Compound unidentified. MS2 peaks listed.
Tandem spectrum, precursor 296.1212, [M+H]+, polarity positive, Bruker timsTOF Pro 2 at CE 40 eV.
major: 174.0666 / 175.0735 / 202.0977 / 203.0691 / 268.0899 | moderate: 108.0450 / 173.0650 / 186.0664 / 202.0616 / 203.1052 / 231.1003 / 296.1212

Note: [M+H]+ assumed; M = 296.1212 - 1.0073 = 295.1139 Da.
28 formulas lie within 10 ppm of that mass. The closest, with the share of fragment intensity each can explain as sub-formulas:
C9H13N9O3 -0.7 ppm, 96%
C14H15F2N3O2 +2.3 ppm, 100%
C8H17F4N3O4 -5.4 ppm, 86%
C7H12F3N9O +7.6 ppm, 90%
Taking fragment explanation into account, C14H15F2N3O2 ranks highest (+2.3 ppm; RDBE 8).
Product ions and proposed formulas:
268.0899 C12H12F2N3O2+, loss of ethylene (C2H4)
231.1003 C12H13N3O2+, loss of C2H3F2
202.0977 C11H12N3O+, loss of C3H4F2O
202.0616 C10H8N3O2+, loss of C4H8F2
186.0664 C10H8N3O+, loss of C4H8F2O
174.0666 C9H8N3O+, loss of C5H8F2O
173.0650 C8H9F2NO+, loss of C6H7N2O
Pieces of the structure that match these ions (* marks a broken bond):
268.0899 *n1ccnc(Nc2ccc(OCC(F)F)cc2)c1=O
231.1003 *Oc1ccc(Nc2nccn(CC)c2=O)cc1
202.0977 *Cn1ccnc(Nc2ccc(*)cc2)c1=O
202.0616 *Oc1ccc(Nc2nccn(*)c2=O)cc1
Best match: c1(Nc2ccc(OCC(F)F)cc2)nccn(CC)c1=O [C14H15F2N3O2]
